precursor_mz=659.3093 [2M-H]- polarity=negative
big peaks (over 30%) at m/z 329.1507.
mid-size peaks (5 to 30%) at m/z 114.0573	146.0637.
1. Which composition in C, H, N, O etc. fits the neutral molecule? C18H22N2O4
2. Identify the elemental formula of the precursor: C36H43N4O8-
3. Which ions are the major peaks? 329.1507 C18H21N2O4-, 114.0573 C5H8NO2-
4. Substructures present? carboxylic acid, amide, lactam, benzene ring, pyrrolidine
5. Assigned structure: O=C(O)C1CCN(C(=O)CCCN2C(=O)CCc3ccccc32)C1
6. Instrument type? Bruker timsTOF Pro 2
7. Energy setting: 20/40/60 eV combined
8. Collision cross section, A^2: 247.7
